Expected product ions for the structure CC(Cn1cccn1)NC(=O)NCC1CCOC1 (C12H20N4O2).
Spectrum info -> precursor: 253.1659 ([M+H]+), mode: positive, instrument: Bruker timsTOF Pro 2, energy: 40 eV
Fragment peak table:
81.0451, 53
82.0652, 6
83.0493, 4
84.0447, 13
101.0715, 10
102.0919, 7
109.0767, 95
113.0715, 21
126.1033, 13
152.0828, 90
167.1185, 10
185.1292, 100
CCS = 156.5
